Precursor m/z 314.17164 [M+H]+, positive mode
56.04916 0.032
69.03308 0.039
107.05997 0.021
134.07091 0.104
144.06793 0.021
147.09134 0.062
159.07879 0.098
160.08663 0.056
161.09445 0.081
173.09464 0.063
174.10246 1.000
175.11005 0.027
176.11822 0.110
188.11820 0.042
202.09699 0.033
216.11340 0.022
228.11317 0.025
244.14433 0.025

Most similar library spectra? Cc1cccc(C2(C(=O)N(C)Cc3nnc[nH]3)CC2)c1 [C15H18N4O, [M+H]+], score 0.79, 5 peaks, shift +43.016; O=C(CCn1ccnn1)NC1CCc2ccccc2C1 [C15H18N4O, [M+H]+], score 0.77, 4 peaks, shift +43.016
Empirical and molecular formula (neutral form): C15H19N7O
SMILES: CC(C)c1nc2ccc(NC(=O)CCCn3cnnn3)cc2[nH]1
MS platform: Orbitrap ID-X
Collision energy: 60% (normalized)
